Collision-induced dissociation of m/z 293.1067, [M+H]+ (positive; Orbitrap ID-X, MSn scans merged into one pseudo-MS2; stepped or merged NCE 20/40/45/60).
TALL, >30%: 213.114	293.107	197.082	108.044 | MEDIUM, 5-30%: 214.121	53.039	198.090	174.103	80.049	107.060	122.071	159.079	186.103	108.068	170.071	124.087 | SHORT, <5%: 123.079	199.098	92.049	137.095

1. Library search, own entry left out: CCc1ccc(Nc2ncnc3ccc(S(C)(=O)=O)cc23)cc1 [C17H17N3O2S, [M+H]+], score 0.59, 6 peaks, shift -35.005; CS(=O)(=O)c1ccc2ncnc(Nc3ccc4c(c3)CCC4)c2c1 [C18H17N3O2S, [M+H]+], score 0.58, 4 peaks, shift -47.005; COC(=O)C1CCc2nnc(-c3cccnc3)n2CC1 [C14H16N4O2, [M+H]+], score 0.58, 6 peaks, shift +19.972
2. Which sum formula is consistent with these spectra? C13H16N4O2S
3. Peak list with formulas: 214.121 C12H14N4+, 213.114 C12H13N4+, 198.090 C11H10N4+, 197.082 C11H9N4+, 80.049 C5H6N+
4. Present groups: sulfone, pyridine, pyrimidine
5. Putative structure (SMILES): CCc1cc(NCc2ccc(S(C)(=O)=O)nc2)ncn1
